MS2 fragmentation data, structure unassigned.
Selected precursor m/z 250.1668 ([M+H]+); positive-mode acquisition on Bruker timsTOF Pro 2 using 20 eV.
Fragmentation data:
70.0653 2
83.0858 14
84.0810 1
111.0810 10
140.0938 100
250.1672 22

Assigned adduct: [M+H]+. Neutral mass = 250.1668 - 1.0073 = 249.1595 Da.
Accurate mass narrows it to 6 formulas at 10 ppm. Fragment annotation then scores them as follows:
C12H19N5O +2.3 ppm, 100%
C9H20FN5O2 -2.3 ppm, 100%
C10H24N3O2P -4.4 ppm, 100%
Rather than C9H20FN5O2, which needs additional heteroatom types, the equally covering C12H19N5O is selected (+2.3 ppm, RDBE 6).
Main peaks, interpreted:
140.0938 C5H10N5+, loss of C7H10O
111.0810 C7H11O+, loss of C5H9N5
83.0858 C6H11+, loss of C6H9N5O
Product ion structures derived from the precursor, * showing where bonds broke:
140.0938 *N1CCCC1c1nnn[nH]1
111.0810 *C(=O)C1CC(C)(C)C1
83.0858 *C1CC(C)(C)C1
Spectrum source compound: CC1(C)CC(C(=O)N2CCCC2c2nnn[nH]2)C1, C12H19N5O.
